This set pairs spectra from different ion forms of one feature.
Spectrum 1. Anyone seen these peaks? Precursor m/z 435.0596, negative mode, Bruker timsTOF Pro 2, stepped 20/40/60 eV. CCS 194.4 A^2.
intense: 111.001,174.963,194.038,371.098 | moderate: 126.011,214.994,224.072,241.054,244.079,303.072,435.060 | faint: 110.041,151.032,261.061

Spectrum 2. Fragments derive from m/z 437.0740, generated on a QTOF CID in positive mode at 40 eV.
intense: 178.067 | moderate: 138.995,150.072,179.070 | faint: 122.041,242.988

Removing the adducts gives 436.0669 from 435.0596 as [M-H]-; 436.0667 from 437.0740 as [M+H]+.
1. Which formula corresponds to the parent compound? C20H18ClFN2O4S
2. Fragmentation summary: from the [M-H]- precursor, 214.994 C9H8ClO2S-; 174.963 C6H4ClO2S-; 111.001 C6H4Cl-
3. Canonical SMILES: O=C1CC(NC(=O)C2(S(=O)(=O)c3ccc(Cl)cc3)CC2)CN1c1ccccc1F
